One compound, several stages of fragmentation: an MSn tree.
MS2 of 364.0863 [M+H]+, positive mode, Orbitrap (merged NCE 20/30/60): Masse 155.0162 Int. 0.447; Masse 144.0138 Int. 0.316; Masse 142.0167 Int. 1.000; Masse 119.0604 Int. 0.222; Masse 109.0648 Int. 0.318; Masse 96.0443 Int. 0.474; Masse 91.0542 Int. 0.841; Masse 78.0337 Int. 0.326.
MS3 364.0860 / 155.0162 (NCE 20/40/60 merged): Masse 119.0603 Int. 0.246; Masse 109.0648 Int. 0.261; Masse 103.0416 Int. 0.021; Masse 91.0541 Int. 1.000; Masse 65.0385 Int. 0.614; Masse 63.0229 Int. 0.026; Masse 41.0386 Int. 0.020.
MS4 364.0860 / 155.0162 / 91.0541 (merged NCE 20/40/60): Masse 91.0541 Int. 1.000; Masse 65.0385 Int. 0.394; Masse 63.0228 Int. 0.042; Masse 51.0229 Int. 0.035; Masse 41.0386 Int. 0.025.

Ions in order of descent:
C18H14N5O2S+, minus C11H7N5 gives C7H7O2S+, minus O2S gives C7H7+
formula: C18H13N5O2S
smiles: Cc1ccccc1S(=O)(=O)Nc1nc2nc3ccccc3n2cc1C#N
